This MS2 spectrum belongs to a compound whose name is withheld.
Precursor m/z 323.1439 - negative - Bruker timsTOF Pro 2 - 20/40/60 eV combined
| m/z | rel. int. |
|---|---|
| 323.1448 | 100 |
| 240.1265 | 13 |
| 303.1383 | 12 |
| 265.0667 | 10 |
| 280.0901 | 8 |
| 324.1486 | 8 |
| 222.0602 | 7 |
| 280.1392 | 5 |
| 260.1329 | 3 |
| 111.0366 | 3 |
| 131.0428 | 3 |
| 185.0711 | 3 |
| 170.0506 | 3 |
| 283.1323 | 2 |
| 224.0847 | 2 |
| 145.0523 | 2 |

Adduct [M-H]- -> M = 323.1439 + 1.0073 = 324.1512 Da
Searched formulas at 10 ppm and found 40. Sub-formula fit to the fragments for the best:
C14H18F2N6O +0.5 ppm, 82%
C16H24N2O3S +1.3 ppm, 59%
C14H26F2N2S2 +1.9 ppm, 68%
C17H17FN6 +4.0 ppm, 61%
In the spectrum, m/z 280.1392 is attributed to C13H16F2N5- from C14H18F2N6O, which C14H26F2N2S2 cannot reproduce.
Given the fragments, C14H18F2N6O is the most plausible formula (+0.5 ppm; RDBE 8).
Subformula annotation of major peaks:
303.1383 C14H16FN6O-, loss of hydrogen fluoride (FH)
280.1392 C13H16F2N5-, loss of isocyanic acid (CHNO)
280.0901 C11H10F2N6O-, loss of C3H7
265.0667 C10H7F2N6O-, loss of C4H10
222.0602 C9H6F2N5-, loss of C5H11NO
Q: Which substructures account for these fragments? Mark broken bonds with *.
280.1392 *C(Nc1cc(-n2nc(C)cc2C(F)F)ncn1)C(C)C
280.0901 *C(Nc1cc(-n2nc(C)cc2C(F)F)ncn1)C(N)=O
265.0667 *c1cc(C(F)F)n(-c2cc(NC(*)C(N)=O)ncn2)n1
222.0602 *Nc1cc(-n2nc(C)cc2C(F)F)ncn1
So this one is 2-({6-[5-(difluoromethyl)-3-methyl-1H-pyrazol-1-yl]pyrimidin-4-yl}amino)-3-methylbutanamide, C14H18F2N6O, with SMILES Cc1cc(C(F)F)n(-c2cc(NC(C(N)=O)C(C)C)ncn2)n1.
